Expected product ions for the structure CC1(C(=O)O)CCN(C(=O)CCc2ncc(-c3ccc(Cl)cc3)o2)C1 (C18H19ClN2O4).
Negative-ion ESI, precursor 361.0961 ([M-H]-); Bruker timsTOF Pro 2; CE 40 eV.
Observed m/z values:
82.0294 12 C4H4NO-
94.0297 7 C5H4NO-
111.0010 13 C6H4Cl-
128.0719 100 C6H10NO2-
137.0354 3 C6H5N2O2-
154.0071 6
178.0061 15 C9H5ClNO-
188.0268 25 C11H7ClN-
194.0023 3
204.0224 3 C11H7ClNO-
206.0373 57 C11H9ClNO-
221.0486 3 C11H10ClN2O-
222.0314 4
248.0363 5
249.0433 56 C12H10ClN2O2-
317.1055 5 C17H18ClN2O2-
